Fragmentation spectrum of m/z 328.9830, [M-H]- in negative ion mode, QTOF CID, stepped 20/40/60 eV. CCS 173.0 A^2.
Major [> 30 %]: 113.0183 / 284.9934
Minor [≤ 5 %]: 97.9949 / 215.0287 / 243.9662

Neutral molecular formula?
C12H11ClN2O3S2
Key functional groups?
carboxylic acid; amide; thiophene; thiazole; aryl chloride
Identify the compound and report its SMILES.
OC(=O)c1csc(CNC(=O)C(C)c2ccc(Cl)s2)n1
